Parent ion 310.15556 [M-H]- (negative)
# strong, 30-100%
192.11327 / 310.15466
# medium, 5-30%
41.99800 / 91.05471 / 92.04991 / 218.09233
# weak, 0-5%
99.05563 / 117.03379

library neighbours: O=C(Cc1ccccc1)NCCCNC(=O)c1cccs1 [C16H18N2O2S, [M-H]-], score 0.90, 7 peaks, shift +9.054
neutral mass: 311.1634
formula: C18H21N3O2
neutral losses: C7H8 (toluene) to 218.09233
smiles: O=C(Cc1ccccc1)NCCCNC(=O)c1ccc(C)nc1
instrument: Orbitrap ID-X
collision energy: NCE 20/30/60 merged
